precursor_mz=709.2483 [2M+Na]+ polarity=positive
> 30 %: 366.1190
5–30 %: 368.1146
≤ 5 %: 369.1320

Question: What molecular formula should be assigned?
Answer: C15H22ClN3O4
Question: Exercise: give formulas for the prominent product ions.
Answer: 366.1190 C15H22ClN3NaO4+
Question: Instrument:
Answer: Bruker timsTOF Pro 2
Question: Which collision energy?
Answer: 20 eV
Question: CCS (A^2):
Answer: 251.3
